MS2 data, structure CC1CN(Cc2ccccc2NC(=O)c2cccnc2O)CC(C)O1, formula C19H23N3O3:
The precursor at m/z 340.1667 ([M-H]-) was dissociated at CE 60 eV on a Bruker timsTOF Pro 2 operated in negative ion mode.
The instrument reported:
76.0197 2
91.0300 5
92.0142 7
92.0506 2
93.0224 3
94.0301 100
106.0654 4
131.0368 3
167.0610 2
170.0607 4
180.0695 4
181.0773 13
197.0717 10
208.0637 4
209.0722 27
225.0672 9
CCS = 182.4
